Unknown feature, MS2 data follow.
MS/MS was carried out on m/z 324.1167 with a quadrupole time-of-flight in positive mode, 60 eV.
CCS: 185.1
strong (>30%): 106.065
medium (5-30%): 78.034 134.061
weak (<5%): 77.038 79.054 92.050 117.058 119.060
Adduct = [M+H]+
Formula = C18H17N3OS
Smiles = Cc1csc(-c2ccc(NC(=O)CCc3ccccn3)cc2)n1
Name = N-[4-(4-methyl-1,3-thiazol-2-yl)phenyl]-3-(pyridin-2-yl)propanamide
